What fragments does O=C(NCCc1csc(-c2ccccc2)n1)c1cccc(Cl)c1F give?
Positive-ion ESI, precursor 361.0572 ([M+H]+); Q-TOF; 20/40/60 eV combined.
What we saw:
85.0108 526
104.0501 96
108.9846 38
128.9909 258 C6H3ClF+
156.9860 633
176.0535 36
188.0538 999
361.0579 907 C18H15ClFN2OS+
Collision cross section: 180.7
